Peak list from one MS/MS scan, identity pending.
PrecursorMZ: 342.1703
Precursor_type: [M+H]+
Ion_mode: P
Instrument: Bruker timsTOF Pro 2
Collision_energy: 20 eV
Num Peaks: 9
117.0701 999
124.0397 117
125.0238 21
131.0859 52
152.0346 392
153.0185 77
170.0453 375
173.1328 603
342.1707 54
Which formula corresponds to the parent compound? C20H23NO4
Assigned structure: CC(C)C1CCc2ccccc2C1NC(=O)c1ccoc1CC(=O)O
